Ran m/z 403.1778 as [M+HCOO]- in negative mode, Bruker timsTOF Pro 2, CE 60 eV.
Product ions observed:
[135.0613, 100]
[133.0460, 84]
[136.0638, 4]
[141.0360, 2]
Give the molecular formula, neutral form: C19H23FN4O2
Compound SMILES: Cn1cnnc1C1CC(O)C(CNC(=O)CC=Cc2ccc(F)cc2)C1
State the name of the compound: 4-(4-fluorophenyl)-N-{[(1R,2R,4S)-2-hydroxy-4-(4-methyl-4H-1,2,4-triazol-3-yl)cyclopentyl]methyl}but-3-enamide
